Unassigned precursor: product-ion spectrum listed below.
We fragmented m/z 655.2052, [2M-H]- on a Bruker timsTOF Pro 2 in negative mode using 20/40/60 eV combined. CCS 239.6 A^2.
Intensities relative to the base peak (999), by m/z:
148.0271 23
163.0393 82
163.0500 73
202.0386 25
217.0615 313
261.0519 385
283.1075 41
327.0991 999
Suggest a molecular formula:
C17H16N2O5
In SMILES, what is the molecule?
Cn1c(=O)oc2cc(NC(=O)C3C4C=CC(C4)C3C(=O)O)ccc21
What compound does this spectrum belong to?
3-[(3-methyl-2-oxo-2,3-dihydro-1,3-benzoxazol-6-yl)carbamoyl]bicyclo[2.2.1]hept-5-ene-2-carboxylic acid
